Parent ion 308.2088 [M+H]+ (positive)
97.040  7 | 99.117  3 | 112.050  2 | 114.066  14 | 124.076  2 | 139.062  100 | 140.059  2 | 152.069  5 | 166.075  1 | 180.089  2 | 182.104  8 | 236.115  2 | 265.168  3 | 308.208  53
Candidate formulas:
C15H25N5O2 (+2.3 ppm), C14H30ClN3O2 (-3.7 ppm), C15H33NOS2 (+3.8 ppm), C10H26ClN9 (+5.1 ppm); 9 CHNOPSFCl formulas within 10 ppm
Predicted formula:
C15H25N5O2
Parent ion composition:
C15H26N5O2+
Which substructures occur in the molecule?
amide; lactam
Deduced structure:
CCCCC(CC)C(=O)N(C)Cc1nnc2n1CCNC2=O
Instrument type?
Bruker timsTOF Pro 2
Collision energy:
40 eV
CCS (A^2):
176.2
